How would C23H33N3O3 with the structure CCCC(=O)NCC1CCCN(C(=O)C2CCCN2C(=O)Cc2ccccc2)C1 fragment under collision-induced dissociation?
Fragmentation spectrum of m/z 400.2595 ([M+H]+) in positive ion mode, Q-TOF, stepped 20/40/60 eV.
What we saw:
70.0655 ... 31% C4H8N+ | 91.0545 ... 18% C7H7+ | 98.0967 ... 3% C6H12N+ | 185.1656 ... 54% C10H21N2O+ | 188.1079 ... 93% C12H14NO+ | 216.1030 ... 100% C13H14NO2+ | 400.2612 ... 26% C23H34N3O3+
Collision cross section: 193.3
